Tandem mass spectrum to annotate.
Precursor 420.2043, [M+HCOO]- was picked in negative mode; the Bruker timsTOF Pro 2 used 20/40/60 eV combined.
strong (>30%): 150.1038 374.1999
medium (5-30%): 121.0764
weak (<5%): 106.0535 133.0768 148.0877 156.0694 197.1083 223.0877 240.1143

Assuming [M+HCOO]-, subtracting the adduct gives 420.2043 - 44.9982 = 375.2061 Da for the neutral.
Mass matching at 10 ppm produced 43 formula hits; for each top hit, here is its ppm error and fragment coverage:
C22H25N5O +0.5 ppm, 100%
C19H26FN5O2 -2.5 ppm, 100%
C20H30N3O2P -3.9 ppm, 100%
C19H29N5OS -8.5 ppm, 100%
Coverage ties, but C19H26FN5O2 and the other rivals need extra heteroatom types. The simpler C22H25N5O is right (+0.5 ppm; RDBE 13).
My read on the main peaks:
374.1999 C22H24N5O-, loss of formic acid from the adduct (CH2O2)
240.1143 C14H14N3O-, loss of C9H12N2O2
223.0877 C14H11N2O-, loss of C9H15N3O2
197.1083 C13H13N2-, loss of C10H13N3O3
150.1038 C8H12N3-, loss of C15H14N2O3
121.0764 C7H9N2-, loss of C16H17N3O3
Matched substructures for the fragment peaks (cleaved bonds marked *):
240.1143 *N(*)C(=O)C1CCn2c(cnc2-c2ccccc2)C1
223.0877 *C(=O)C1CCn2c(cnc2-c2ccccc2)C1
197.1083 *C1CCn2c(cnc2-c2ccccc2)C1
150.1038 *N1CCC(c2ccn[nH]2)CC1
All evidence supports C22H25N5O with the connectivity O=C(C1CCn2c(cnc2-c2ccccc2)C1)N1CCC(c2ccn[nH]2)CC1.
FYI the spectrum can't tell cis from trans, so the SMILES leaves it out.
